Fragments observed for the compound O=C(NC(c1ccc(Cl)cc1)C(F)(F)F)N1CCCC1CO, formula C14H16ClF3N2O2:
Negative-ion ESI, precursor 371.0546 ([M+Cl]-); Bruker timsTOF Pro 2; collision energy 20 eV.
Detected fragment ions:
{213.9875, 33} = C9H3ClF2NO-,{275.0569, 45} = C12H11ClF3N2-,{295.0584, 28},{315.0700, 65} = C14H14ClF2N2O2-,{335.0777, 1000} = C14H15ClF3N2O2-
Ion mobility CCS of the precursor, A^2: 244.9
